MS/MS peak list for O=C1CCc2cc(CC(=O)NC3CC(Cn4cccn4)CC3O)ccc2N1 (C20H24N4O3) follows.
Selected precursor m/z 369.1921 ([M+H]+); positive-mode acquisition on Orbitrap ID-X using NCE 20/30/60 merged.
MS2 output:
- INTENSE [30-100%]: 69.045, 79.054, 96.081, 147.092, 160.076, 351.181, 369.192
- MODERATE [5-30%]: 95.049, 97.065, 114.091, 132.081, 164.118, 165.102, 182.129, 205.097, 301.155
- FAINT [0-5%]: 77.038, 81.057, 105.044, 283.144
